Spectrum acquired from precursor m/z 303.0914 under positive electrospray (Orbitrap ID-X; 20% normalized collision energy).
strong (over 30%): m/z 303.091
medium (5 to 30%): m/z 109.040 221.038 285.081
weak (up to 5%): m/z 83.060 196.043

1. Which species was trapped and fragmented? [M+H]+
2. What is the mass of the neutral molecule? 302.0837
3. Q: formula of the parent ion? C14H15N4O2S+
4. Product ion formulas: 285.081 C14H13N4OS+, 221.038 C10H9N2O2S+, 109.040 C5H5N2O+
5. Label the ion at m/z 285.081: C14H13N4OS+
6. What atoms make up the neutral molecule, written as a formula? C14H14N4O2S
7. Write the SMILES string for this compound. c1cc2nc(NC(=O)c3ccnn3C)sc2cc1OCC
